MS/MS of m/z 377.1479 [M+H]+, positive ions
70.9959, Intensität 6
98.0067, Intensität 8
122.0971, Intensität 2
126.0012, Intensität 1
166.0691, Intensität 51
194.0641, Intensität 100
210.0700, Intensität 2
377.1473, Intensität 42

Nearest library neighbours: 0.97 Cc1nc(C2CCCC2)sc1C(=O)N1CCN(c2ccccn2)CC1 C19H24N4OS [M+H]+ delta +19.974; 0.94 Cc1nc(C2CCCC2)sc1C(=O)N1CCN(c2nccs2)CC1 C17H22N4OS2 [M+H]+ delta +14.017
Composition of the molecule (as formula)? C18H24N4OS2
Substructures: amide; piperazine; thiazole
Please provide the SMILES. Cc1csc(N2CCN(C(=O)c3sc(C4CCCC4)nc3C)CC2)n1
MS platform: Bruker timsTOF Pro 2
CE: 20/40/60 eV combined
CCS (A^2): 194.5
